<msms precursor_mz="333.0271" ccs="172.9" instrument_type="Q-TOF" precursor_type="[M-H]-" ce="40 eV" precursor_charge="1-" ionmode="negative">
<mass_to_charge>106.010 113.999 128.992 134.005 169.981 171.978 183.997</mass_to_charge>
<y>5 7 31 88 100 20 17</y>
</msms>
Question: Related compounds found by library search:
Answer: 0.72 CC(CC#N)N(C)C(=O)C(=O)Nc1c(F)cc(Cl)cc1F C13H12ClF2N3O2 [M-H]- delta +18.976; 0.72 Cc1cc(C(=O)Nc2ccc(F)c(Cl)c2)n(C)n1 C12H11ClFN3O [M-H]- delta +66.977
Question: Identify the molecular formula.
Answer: C13H13ClF2N2O2S
Question: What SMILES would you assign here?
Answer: CN(C(=O)C(=O)Nc1c(F)cc(Cl)cc1F)C1CCSC1
